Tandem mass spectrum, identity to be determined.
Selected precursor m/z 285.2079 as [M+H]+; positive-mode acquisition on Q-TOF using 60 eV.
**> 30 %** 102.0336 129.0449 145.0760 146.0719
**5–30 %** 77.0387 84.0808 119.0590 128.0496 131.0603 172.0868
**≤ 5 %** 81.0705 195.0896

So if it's [M+H]+, the molecule itself is 285.2079 - 1.0073 = 284.2006 Da.
Note: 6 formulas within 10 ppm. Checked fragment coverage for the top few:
C17H24N4 +1.9 ppm, 97%
C14H25FN4O -2.2 ppm, 32%
C16H29ClN2 -4.6 ppm, 30%
Best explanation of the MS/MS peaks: C17H24N4 (+1.9 ppm, RDBE 8).
Explaining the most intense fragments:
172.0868 C10H10N3+, loss of C7H15N
146.0719 C8H8N3+, loss of C9H17N
129.0449 C8H5N2+, loss of C9H20N2
84.0808 C5H10N+, loss of C12H15N3; tetrahydropyridinium (piperidine type)
77.0387 C6H5+, loss of C11H20N4; phenyl
Final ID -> CC1(C)CC(Nc2ncnc3ccccc23)CC(C)(C)N1 | C17H24N4
